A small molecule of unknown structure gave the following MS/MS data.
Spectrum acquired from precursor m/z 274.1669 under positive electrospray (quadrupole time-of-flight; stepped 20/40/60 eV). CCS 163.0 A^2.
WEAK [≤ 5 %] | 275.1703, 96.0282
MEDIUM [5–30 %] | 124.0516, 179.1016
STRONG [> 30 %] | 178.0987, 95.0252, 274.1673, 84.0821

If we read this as [M+H]+, the neutral should be 274.1669 - 1.0073 = 273.1596 Da.
10 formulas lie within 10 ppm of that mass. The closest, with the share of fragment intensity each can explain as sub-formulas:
C14H19N5O +2.4 ppm, 95%
C12H24N3O2P -3.6 ppm, 56%
C9H19F4N5 +7.2 ppm, 61%
In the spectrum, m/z 95.0252 is attributed to C4H3N2O+ from C14H19N5O, which C9H19F4N5 cannot reproduce.
Formula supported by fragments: C14H19N5O, +2.4 ppm, RDBE 8.
Key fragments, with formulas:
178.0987 C9H12N3O+, loss of C5H8N2
124.0516 C5H6N3O+, loss of C9H14N2
95.0252 C4H3N2O+, loss of C10H17N3
84.0821 C5H10N+, loss of C9H10N4O; tetrahydropyridinium (piperidine type)
Fragment-to-structure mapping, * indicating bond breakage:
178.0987 *C1CCCN(C(=O)c2cc[nH]n2)C1
95.0252 *C(=O)c1cc[nH]n1
84.0821 *C1CCCN(*)C1
In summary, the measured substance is C1C(n2ccnc2CC)CCCN1C(=O)c1cc[nH]n1, of composition C14H19N5O.
